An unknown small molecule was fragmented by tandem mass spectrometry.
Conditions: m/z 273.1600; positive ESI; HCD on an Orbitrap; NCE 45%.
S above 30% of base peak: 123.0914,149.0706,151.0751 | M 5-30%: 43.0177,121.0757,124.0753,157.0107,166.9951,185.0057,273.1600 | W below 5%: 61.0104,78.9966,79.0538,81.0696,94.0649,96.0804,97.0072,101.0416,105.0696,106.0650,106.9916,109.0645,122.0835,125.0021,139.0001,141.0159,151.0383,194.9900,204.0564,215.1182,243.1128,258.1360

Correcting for [M+H]+, the parent compound comes out at 273.1600 - 1.0073 = 272.1527 Da.
5 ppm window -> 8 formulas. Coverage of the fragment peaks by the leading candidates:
C7H22FN6O2P +0.5 ppm, 58%
C16H20N2O2 +0.9 ppm, 83%
C13H21FN2O3 -3.3 ppm, 48%
C11H21ClN6 +4.0 ppm, 55%
The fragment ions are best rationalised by C16H20N2O2 (delta +0.9 ppm, RDBE 8).
Key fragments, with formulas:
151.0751 C9H11O2+, loss of C7H10N2
149.0706 C8H9N2O+, loss of C8H12O
124.0753 C7H10NO+, loss of C9H11NO
123.0914 C7H11N2+, loss of C9H10O2
121.0757 C7H9N2+, loss of C9H12O2
Note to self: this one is Cc1ccc(NC(=O)c2cc(C(C)C)oc2C)c(C)n1, C16H20N2O2.
